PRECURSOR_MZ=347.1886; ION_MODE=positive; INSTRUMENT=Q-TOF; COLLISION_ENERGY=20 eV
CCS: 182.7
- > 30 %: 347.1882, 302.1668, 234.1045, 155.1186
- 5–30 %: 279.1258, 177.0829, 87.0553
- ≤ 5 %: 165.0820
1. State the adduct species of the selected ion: [M+H]+
2. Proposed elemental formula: C18H23FN4O2
3. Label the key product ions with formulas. 302.1668 C17H21FN3O+; 279.1258 C13H16FN4O2+; 234.1045 C12H13FN3O+; 177.0829 C10H10FN2+; 165.0820 C9H10FN2+; 155.1186 C8H15N2O+; 87.0553 C3H7N2O+
4. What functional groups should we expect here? amide; tertiary amine; nitrile; benzene ring; aryl fluoride
5. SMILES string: O=C(N)CN(CC(=O)N(C)Cc1cc(C#N)ccc1F)C1CCCC1
6. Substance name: 2-[(carbamoylmethyl)(cyclopentyl)amino]-N-[(5-cyano-2-fluorophenyl)methyl]-N-methylacetamide
